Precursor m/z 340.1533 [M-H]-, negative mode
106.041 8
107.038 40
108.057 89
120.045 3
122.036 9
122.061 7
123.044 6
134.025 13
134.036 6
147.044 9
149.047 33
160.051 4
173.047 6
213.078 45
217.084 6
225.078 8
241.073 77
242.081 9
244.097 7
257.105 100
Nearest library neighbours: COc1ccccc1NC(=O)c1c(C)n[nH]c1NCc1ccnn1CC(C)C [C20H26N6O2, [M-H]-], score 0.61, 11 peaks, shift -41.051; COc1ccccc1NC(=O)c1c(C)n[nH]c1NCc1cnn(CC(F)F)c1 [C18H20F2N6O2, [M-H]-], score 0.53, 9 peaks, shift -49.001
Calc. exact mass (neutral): 341.1600
Which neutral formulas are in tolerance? C16H19N7O2 (+1.6 ppm), C14H32NO2PS2 (-1.9 ppm), C12H25ClFN5O3 (-7.1 ppm), C16H24FN3O2S (+9.5 ppm), C13H20F5N5 (-9.7 ppm); 44 CHNOPSFCl formulas within 10 ppm
What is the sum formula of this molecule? C16H19N7O2
Annotated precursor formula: C16H18N7O2-
Write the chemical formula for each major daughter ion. 257.105 C13H13N4O2-, 241.073 C12H9N4O2-, 213.078 C11H9N4O-, 108.057 C5H6N3-, 107.038 C4H3N4-
Double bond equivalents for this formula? 11
SMILES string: COc1ccccc1NC(=O)c1c(C)n[nH]c1NCc1cnnn1C
Instrument: Bruker timsTOF Pro 2
CE: 40 eV
Collision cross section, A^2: 179.4
